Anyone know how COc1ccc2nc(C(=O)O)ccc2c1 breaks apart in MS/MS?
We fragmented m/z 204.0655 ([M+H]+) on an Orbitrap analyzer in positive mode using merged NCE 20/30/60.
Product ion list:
(89.038 4); (95.049 4); (103.054 12); (104.049 2); (115.041 10) <C8H5N+>; (128.049 3) <C9H6N+>; (130.065 2) <C9H8N+>; (143.036 17) <C9H5NO+>; (158.060 41) <C10H8NO+>; (176.070 100) <C10H10NO2+>; (204.065 42) <C11H10NO3+>
